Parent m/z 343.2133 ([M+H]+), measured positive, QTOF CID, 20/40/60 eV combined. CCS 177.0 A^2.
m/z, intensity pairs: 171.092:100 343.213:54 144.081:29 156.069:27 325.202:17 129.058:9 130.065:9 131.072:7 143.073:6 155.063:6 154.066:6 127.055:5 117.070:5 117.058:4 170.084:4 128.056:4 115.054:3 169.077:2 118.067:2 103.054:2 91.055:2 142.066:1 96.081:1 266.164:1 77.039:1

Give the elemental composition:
C19H26N4O2
Suggested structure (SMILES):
CNC(=O)CC1(O)CCCN(Cc2ccnn2-c2ccccc2C)C1
